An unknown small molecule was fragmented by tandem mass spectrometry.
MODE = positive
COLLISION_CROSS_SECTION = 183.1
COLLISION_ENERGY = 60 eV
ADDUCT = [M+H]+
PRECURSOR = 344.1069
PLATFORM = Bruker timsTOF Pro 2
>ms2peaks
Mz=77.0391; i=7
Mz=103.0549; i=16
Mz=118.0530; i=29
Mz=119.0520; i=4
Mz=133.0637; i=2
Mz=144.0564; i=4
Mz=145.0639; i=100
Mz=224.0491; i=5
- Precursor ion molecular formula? C17H18N3O3S+
- Assign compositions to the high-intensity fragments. 224.0491 C9H10N3O2S+; 144.0564 C8H6N3+; 103.0549 C8H7+; 77.0391 C6H5+
- Propose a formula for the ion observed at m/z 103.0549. C8H7+
- What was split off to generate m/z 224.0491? C8H8O
- Diagnostic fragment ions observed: 77.0391 = phenyl
- MolecularFormula: C17H17N3O3S
- What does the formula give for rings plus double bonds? 11
- Functional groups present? sulfone, alcohol, benzene ring, pyrimidine
- Best-matching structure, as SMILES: CS(=O)(=O)c1ccc2ncnc(NC(CO)c3ccccc3)c2c1
